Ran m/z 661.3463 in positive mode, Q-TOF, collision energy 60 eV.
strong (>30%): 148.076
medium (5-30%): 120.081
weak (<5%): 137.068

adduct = [2M+H]+
formula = C17H22N4O3
precursor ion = C34H45N8O6+
fragments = 148.076 C9H10NO+; 120.081 C8H10N+
smiles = Cc1noc(C2(NC(=O)c3cccc(N(C)C)c3)CCOCC2)n1
